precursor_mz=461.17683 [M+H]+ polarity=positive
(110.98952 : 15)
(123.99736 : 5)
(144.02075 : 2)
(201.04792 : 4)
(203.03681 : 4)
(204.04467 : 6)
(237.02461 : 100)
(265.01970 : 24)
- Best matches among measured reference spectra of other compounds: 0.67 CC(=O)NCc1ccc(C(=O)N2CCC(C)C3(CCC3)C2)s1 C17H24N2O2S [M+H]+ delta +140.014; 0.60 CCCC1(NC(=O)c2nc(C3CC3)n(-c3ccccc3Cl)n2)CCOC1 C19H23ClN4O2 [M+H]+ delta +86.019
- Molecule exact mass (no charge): 460.1700
- Which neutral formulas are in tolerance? C23H29ClN4O2S (-0.9 ppm), C17H28ClF3N4O5 (-1.0 ppm), C13H29F4N4O7P (-3.1 ppm), C16H25F5N6O2S (+3.4 ppm), C22H26FN4O4P (+4.3 ppm); 134 CHNOPSFCl formulas within 5 ppm
- Elemental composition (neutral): C23H29ClN4O2S
- Give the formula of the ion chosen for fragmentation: C23H30ClN4O2S+
- Which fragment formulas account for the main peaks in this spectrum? 265.01970 C12H10ClN2OS+, 237.02461 C11H10ClN2S+, 201.04792 C11H9N2S+, 110.98952 C5H3OS+
- Resolved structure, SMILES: Cc1ncc(Cl)cc1NCc1ccc(C(=O)NC(CC2CCCC2)C(=O)NC2CC2)s1
- Instrument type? Orbitrap ID-X
- Collision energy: NCE 60%
